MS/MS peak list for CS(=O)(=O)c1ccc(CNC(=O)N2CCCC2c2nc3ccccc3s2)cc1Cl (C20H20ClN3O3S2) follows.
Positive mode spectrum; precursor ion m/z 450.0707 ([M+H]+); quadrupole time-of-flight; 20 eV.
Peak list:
70.065 7 C4H8N+
136.022 8 C7H6NS+
205.080 100 C11H13N2S+
231.059 8 C12H11N2OS+
450.072 28 C20H21ClN3O3S2+
Collision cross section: 191.9
